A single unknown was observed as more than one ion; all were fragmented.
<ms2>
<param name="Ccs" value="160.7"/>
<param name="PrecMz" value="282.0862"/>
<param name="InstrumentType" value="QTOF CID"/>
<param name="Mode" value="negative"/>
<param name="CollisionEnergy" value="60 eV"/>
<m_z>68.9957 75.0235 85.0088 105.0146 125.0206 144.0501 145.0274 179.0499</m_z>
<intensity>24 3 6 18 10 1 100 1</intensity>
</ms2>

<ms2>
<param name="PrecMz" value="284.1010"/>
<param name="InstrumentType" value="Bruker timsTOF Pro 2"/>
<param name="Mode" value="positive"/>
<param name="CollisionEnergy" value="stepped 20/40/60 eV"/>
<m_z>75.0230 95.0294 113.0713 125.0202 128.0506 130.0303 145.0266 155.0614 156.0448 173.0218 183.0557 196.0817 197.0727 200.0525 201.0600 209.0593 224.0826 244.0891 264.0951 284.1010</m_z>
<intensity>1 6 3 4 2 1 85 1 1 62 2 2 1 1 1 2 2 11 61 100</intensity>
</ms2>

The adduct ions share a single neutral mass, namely 283.0935 from 282.0862 as [M-H]-; 283.0937 from 284.1010 as [M+H]+.
Question: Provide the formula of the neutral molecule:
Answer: C13H12F3N3O
Question: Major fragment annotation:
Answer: from the [M-H]- precursor, 145.0274 C7H4F3-; 125.0206 C7H3F2-; 105.0146 C7H2F-; 85.0088 C7H-; 68.9957 CF3-
Question: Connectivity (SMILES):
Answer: Cc1cc(NC(=O)c2ccccc2C(F)(F)F)n(C)n1
